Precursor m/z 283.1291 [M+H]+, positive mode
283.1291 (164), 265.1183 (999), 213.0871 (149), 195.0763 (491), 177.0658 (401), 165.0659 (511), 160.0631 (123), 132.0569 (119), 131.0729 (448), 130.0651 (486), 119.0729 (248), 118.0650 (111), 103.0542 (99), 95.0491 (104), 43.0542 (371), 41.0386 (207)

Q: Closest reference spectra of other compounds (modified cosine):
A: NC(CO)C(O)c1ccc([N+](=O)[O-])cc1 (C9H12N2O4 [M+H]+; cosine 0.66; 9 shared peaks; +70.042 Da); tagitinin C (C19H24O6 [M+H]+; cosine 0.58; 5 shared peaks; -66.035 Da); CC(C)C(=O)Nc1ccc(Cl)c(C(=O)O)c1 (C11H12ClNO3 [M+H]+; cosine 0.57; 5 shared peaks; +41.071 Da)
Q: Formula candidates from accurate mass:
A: C13H18N2O5 (+0.9 ppm), C10H19FN2O6 (-3.2 ppm), C14H14N6O (-3.8 ppm), C8H19ClN6O3 (+3.9 ppm); 13 CHNOPSFCl formulas within 5 ppm
Q: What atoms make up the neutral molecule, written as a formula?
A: C13H18N2O5
Q: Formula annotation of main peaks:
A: 265.1183 C13H17N2O4+, 195.0763 C9H11N2O3+, 165.0659 C8H9N2O2+
Q: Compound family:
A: Benzene and substituted derivatives
Q: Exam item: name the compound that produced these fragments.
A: Corynecin III
Q: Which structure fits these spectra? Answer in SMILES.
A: c1cc([N+](=O)[O-])ccc1C(O)C(CO)NC(=O)C(C)C
Q: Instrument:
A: Orbitrap ID-X, MSn scans merged into one pseudo-MS2
Q: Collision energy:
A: NCE 15/20/40/60 merged
